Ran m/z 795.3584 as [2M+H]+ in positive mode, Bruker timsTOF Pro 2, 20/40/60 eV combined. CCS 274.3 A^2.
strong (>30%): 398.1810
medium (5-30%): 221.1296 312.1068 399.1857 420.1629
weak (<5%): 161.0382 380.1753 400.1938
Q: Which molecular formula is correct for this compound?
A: C20H23N5O4
Q: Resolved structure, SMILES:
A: O=C1CCC(c2noc(-c3cccc4[nH]c(=O)[nH]c34)n2)CN1CC1CCOCC1
